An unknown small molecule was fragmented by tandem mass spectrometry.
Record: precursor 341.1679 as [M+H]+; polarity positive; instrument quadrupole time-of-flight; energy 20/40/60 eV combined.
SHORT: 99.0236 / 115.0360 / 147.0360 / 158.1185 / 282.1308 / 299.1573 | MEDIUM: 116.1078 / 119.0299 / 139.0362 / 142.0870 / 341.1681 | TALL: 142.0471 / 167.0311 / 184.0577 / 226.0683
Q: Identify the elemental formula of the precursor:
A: C17H23F2N2O3+
Q: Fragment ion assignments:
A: 226.0683 C11H10F2NO2+, 184.0577 C9H8F2NO+, 167.0311 C9H5F2O+, 142.0471 C7H6F2N+, 116.1078 C6H14NO+
Q: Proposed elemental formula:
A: C17H22F2N2O3
Q: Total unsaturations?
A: 7
Q: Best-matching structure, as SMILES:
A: CCC1CN(C(=O)CC(NC(C)=O)c2c(F)cccc2F)CCO1
